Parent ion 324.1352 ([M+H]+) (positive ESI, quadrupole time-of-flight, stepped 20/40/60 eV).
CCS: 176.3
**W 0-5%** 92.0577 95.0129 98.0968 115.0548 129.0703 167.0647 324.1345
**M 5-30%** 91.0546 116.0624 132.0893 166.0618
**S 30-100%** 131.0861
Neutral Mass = 323.1270
Formula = C18H17N3O3
Groups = amide; benzene ring; furan
Name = N-{[5-(furan-2-yl)-1,2,4-oxadiazol-3-yl]methyl}-1,2,3,4-tetrahydronaphthalene-1-carboxamide
Smiles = O=C(NCc1noc(-c2ccco2)n1)C1CCCc2ccccc21
